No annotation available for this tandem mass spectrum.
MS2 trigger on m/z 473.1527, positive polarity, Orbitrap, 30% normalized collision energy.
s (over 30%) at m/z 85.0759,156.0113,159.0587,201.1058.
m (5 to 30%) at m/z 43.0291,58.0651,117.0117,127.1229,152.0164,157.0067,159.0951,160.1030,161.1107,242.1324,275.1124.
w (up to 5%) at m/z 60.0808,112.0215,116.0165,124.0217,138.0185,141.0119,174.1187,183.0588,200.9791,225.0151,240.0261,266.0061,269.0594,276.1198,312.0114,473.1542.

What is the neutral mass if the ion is [M+H]+? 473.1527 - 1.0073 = 472.1454 Da.
Within 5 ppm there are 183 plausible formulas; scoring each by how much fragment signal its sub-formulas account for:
C19H25F5N2O4S -0.2 ppm, 98%
C17H22F2N8O4S +0.3 ppm, 99%
C19H28N4O6S2 +0.8 ppm, 99%
C19H26ClFN6O3S -1.1 ppm, 98%
Rather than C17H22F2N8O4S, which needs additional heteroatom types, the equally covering C19H28N4O6S2 is selected (+0.8 ppm, RDBE 8).
Interpretation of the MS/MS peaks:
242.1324 C11H20N3OS+, loss of C8H9NO5S
201.1058 C9H17N2OS+, loss of C10H12N2O5S
161.1107 C7H17N2S+, loss of C12H12N2O6S
159.0951 C7H15N2S+, loss of C12H14N2O6S
159.0587 C6H11N2OS+, loss of C13H18N2O5S
156.0113 C6H6NO2S+, loss of C13H23N3O4S
127.1229 C7H15N2+, loss of C12H14N2O6S2
85.0759 C4H9N2+, loss of C15H20N2O6S2
58.0651 C3H8N+, loss of C16H21N3O6S2
Record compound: Cefathiamidine [C19H28N4O6S2] CC(=O)OCC1=C(C(=O)O)N2C(=O)C(NC(=O)CSC(=NC(C)C)NC(C)C)C2SC1
